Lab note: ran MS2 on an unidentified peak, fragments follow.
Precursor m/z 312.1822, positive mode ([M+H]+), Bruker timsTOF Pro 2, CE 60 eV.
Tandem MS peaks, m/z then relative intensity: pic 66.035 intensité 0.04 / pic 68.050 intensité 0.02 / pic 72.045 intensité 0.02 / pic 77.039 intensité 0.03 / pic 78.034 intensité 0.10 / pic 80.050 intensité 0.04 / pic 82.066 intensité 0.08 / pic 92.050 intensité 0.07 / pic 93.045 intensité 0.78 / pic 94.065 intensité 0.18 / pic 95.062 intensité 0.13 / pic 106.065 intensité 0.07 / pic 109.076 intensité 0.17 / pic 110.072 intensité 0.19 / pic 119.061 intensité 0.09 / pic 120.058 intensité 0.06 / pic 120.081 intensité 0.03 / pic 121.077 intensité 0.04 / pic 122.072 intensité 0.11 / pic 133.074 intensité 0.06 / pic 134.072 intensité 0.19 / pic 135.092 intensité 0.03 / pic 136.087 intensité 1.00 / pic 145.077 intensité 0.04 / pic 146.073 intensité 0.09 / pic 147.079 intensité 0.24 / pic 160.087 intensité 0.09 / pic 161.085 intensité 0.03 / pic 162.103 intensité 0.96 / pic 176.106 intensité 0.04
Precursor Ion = C17H22N5O+
Formula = C17H21N5O
Smiles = Cc1ccnc(N2CCN(CC(=O)Nc3ccccc3)CC2)n1
